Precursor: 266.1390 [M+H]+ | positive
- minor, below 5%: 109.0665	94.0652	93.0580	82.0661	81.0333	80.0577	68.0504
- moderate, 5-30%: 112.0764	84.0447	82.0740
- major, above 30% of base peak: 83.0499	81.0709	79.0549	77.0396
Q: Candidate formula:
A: C14H19NO4
Q: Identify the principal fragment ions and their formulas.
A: 112.0764 C6H10NO+; 84.0447 C4H6NO+; 83.0499 C5H7O+; 82.0661 C5H8N+; 81.0709 C6H9+; 79.0549 C6H7+; 77.0396 C6H5+; 68.0504 C4H6N+
Q: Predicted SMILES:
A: C12(C(=O)O)CN(C(=O)C3CC4CC4C3)CC1CCO2
Q: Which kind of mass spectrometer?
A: Bruker timsTOF Pro 2
Q: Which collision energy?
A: 60 eV
Q: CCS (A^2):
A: 160.6
